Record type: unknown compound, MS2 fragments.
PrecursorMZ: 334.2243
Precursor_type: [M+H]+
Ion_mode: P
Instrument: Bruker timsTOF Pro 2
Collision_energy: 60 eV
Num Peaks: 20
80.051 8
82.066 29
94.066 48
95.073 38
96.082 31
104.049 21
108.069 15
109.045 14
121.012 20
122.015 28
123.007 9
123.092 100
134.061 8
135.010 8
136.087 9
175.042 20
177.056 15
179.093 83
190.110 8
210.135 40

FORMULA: C17H27N5O2
SMILES: C1CC(c2n[nH]c(C(=O)NC)n2)CCN1C(=O)C1CCCC1CC
